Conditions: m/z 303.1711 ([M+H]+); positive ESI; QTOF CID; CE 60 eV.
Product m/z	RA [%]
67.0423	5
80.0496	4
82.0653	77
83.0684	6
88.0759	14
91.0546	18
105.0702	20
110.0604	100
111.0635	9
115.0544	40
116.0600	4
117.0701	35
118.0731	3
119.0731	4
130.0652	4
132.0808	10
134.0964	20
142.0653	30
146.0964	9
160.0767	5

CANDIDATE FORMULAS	C12H25F3N2OS (-0.5 ppm), C17H22N2O3 (+2.6 ppm), C11H24F2N2O5 (-5.0 ppm); 21 CHNOPSFCl formulas within 10 ppm
FORMULA	C17H22N2O3
PRECURSOR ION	C17H23N2O3+
FRAGMENTS	142.0653 C10H8N+; 117.0701 C9H9+; 115.0544 C9H7+; 110.0604 C6H8NO+; 82.0653 C5H8N+
SMILES	COCCN1CC(C(=O)N2CCc3ccccc3C2)CC1=O
NAME	1-(2-methoxyethyl)-4-(1,2,3,4-tetrahydroisoquinoline-2-carbonyl)pyrrolidin-2-one
